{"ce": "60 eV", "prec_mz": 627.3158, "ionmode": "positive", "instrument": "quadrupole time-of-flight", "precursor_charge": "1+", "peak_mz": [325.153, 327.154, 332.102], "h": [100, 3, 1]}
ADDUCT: [2M+Na]+
FORMULA: C17H22N2O3
FRAGMENTS: 325.153 C17H22N2NaO3+
